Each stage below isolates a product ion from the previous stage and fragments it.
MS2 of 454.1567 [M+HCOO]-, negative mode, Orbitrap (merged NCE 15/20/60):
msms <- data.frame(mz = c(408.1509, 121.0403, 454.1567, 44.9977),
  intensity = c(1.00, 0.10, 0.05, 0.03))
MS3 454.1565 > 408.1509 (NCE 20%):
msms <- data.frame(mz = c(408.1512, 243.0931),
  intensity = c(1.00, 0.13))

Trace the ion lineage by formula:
C24H22F2N3O4- -(CH2O2)-> C23H20F2N3O2-
{"formula": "C23H21F2N3O2", "smiles": "O=C(NCc1ccc(F)c(C)c1)c1cncc(C(=O)NCc2ccc(F)c(C)c2)c1"}
